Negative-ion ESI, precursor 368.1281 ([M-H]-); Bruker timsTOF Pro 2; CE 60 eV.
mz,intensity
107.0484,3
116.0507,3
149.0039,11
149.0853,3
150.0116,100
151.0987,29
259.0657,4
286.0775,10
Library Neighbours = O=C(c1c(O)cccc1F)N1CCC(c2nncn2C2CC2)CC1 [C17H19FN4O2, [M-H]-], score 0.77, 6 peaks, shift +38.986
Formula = C19H20ClN5O
Smiles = O=C(c1[nH]c2ccccc2c1Cl)N1CCC(c2nncn2C2CC2)CC1
